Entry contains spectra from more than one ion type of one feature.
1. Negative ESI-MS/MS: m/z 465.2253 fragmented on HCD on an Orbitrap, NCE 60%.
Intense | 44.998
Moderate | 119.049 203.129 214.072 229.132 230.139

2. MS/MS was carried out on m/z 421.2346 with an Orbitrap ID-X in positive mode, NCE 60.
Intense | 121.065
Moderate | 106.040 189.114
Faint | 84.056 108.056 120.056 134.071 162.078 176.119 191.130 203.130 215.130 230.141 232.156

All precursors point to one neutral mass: 420.2271 from 465.2253 as [M+HCOO]-, 420.2273 from 421.2346 as [M+H]+.
1. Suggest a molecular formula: C23H28N6O2
2. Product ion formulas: from the [M+H]+ precursor, 176.119 C10H14N3+, 162.078 C7H8N5+, 134.071 C7H8N3+, 121.065 C8H9O+, 106.040 C5H4N3+
3. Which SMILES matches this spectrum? COc1ccc(CCC(=O)Nc2cnn(-c3ncncc3N3CCC(C)CC3)c2)cc1
4. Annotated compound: 3-(4-METHOXYPHENYL)-N-{1-[5-(4-METHYLPIPERIDIN-1-YL)PYRIMIDIN-4-YL]-1H-PYRAZOL-4-YL}PROPANAMIDE
